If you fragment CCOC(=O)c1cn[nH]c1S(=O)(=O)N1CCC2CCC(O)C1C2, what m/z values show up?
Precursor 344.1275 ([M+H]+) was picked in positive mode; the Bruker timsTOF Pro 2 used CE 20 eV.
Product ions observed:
{"ms2": {"79.055": [4, "C6H7+"], "107.086": [30, "C8H11+"], "123.105": [29, "C8H13N+"], "138.092": [66, "C8H12NO+"], "171.023": 4, "173.997": [3, "C4H4N3O3S+"], "174.981": [3, "C4H3N2O4S+"], "185.998": [4, "C5H4N3O3S+"], "203.013": 5, "216.115": 3, "220.040": 6, "232.039": [12, "C7H10N3O4S+"], "280.076": [48, "C12H14N3O3S+"], "298.086": [7, "C12H16N3O4S+"], "326.118": [100, "C14H20N3O4S+"], "344.128": [3, "C14H22N3O5S+"]}}
CCS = 188.1
